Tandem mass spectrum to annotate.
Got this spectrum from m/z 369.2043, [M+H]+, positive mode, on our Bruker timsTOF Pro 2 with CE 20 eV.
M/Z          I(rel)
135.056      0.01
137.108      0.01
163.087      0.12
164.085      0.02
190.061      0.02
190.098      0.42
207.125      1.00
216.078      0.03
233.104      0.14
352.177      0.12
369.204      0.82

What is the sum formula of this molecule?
C19H24N6O2
Write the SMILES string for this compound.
CCc1cnccc1CNC(=O)N1CCN(c2ncccc2C(N)=O)CC1
